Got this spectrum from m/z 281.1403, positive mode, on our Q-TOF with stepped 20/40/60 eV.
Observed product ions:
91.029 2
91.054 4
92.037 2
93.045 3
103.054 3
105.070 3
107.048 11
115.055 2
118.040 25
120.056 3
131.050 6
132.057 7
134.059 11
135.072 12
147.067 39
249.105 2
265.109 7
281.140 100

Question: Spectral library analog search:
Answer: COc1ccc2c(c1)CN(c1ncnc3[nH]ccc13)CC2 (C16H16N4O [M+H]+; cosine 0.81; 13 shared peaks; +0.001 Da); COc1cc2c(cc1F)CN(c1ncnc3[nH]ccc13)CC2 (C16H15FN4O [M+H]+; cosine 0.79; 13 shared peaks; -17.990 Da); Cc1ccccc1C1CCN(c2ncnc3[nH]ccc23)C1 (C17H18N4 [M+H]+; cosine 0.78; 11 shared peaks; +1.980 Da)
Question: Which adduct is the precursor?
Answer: [M+H]+
Question: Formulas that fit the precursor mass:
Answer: C13H17FN4O2 (-1.9 ppm), C16H16N4O (+2.2 ppm), C15H20O5 (+7.0 ppm), C9H13FN10 (+7.7 ppm), C11H22FN2O3P (-7.8 ppm); 19 CHNOPSFCl formulas within 10 ppm
Question: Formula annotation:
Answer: C16H16N4O
Question: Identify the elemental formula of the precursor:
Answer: C16H17N4O+
Question: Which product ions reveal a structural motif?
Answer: 91.054 = benzyl/tropylium
Question: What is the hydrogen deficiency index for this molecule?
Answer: 11
Question: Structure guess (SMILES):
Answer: COc1cccc2c1CCN(c1ncnc3[nH]ccc13)C2
Question: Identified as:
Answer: 5-methoxy-2-{7H-pyrrolo[2,3-d]pyrimidin-4-yl}-1,2,3,4-tetrahydroisoquinoline
